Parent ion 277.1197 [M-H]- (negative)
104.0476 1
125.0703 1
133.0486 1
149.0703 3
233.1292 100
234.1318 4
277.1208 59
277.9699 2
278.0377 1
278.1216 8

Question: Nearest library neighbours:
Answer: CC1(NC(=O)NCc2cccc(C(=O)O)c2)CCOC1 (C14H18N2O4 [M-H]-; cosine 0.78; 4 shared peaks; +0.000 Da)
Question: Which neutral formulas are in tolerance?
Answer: C14H18N2O4 (+1.1 ppm), C11H19FN2O5 (-3.0 ppm), C12H23O5P (-4.8 ppm), C8H19N6O3P (+4.9 ppm), C12H17F3N2O2 (+9.9 ppm); 19 CHNOPSFCl formulas within 10 ppm
Question: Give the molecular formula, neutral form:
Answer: C14H18N2O4
Question: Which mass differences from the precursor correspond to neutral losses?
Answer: CO2 (carbon dioxide) to 233.1292
Question: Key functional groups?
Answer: carboxylic acid, urea, benzene ring
Question: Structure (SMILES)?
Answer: O1CCCC(NC(=O)NCc2ccc(C(=O)O)cc2)C1
Question: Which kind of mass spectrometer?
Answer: Bruker timsTOF Pro 2
Question: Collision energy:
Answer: 20 eV
Question: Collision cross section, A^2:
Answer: 191.4
